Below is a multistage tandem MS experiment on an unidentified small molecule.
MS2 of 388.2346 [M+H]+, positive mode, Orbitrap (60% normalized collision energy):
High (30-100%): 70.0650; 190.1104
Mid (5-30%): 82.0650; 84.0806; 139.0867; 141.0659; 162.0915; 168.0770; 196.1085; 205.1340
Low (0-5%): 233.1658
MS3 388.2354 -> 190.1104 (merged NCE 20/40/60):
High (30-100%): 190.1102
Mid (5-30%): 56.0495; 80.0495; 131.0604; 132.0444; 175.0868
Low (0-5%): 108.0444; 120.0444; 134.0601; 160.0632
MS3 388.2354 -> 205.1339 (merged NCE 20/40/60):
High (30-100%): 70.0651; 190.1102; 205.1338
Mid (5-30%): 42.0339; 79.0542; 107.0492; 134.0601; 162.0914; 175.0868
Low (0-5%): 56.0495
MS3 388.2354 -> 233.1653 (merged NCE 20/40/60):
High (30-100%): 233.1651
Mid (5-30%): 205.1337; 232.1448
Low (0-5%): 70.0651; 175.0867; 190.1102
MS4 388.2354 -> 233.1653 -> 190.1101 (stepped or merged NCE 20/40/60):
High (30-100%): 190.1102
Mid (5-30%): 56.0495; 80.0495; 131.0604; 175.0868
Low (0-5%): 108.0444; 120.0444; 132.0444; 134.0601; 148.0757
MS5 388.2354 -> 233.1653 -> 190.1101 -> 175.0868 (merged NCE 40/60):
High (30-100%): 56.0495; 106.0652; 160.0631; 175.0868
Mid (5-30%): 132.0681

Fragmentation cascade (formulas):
C20H30N5O3+ -(C9H16N3O2)-> C11H14N2O+
C20H30N5O3+ -(C8H13N3O2)-> C12H17N2O+
C20H30N5O3+ -(C6H9N3O2)-> C14H21N2O+ -(C3H7)-> C11H14N2O+ -(CH3)-> C10H11N2O+
1. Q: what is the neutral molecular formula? C20H29N5O3
2. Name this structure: urapidil
3. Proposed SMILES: COc1ccccc1N1CCN(CCCNc2cc(=O)n(C)c(=O)n2C)CC1
